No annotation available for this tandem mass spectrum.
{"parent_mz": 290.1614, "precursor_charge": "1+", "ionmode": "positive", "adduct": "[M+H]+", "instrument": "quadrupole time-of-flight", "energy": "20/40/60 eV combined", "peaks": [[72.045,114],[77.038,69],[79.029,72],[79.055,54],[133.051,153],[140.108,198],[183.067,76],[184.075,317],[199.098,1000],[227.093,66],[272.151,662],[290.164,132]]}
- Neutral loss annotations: H2O (water) to 272.151
- Formula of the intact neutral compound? C14H19N5O2
- Predicted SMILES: C1CCC(O)(CC(=O)N(C)C)CN1c1nccnc1C#N
